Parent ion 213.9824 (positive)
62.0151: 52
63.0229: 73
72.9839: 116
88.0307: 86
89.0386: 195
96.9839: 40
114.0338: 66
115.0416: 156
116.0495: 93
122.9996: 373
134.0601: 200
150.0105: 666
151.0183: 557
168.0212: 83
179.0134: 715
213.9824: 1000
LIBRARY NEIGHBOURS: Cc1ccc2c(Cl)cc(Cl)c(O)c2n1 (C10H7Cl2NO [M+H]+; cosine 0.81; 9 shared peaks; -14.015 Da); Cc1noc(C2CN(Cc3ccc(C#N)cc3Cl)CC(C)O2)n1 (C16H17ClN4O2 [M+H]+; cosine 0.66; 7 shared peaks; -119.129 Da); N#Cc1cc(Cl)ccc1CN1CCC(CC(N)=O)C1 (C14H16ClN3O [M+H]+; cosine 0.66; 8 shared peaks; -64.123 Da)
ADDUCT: [M+H]+
FORMULA: C9H5Cl2NO
PRECURSOR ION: C9H6Cl2NO+
RDBE: 7
CLASS: Haloquinolines
SMILES: Oc1c(Cl)cc(Cl)c2cccnc12
NAME: chloroxine
INSTRUMENT: Orbitrap ID-X, MSn scans merged into one pseudo-MS2
COLLISION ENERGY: NCE 20/40/60 merged
